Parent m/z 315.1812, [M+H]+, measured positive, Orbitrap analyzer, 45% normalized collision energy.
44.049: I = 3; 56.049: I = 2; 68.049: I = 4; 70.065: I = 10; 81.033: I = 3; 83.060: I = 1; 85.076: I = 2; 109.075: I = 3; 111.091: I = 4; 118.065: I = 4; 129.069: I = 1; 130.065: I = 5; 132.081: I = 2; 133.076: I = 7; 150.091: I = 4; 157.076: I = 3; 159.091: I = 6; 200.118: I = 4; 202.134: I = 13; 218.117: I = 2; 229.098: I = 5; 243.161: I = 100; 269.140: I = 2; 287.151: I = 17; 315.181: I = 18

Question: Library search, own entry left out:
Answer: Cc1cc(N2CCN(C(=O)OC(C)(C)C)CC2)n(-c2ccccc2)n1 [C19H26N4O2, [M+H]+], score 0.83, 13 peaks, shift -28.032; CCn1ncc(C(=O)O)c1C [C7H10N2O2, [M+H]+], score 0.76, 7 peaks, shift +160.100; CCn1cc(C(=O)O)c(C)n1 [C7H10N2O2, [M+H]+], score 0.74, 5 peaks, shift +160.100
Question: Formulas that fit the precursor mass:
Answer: C17H22N4O2 (-1.1 ppm), C16H26O6 (+3.1 ppm), C14H23FN4O3 (-4.8 ppm); 16 CHNOPSFCl formulas within 5 ppm
Question: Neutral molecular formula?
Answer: C17H22N4O2
Question: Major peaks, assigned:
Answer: 287.151 C15H19N4O2+; 243.161 C14H19N4+; 202.134 C12H16N3+; 200.118 C12H14N3+; 159.091 C10H11N2+; 133.076 C8H9N2+; 111.091 C6H11N2+; 70.065 C4H8N+
Question: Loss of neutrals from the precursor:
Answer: C2H4 (ethylene) to 287.151
Question: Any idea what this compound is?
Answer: Ethyl 4-(3-methyl-1-phenyl-1H-pyrazol-5-yl)piperazine-1-carboxylate
Question: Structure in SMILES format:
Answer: CCOC(=O)N1CCN(c2cc(C)nn2-c2ccccc2)CC1
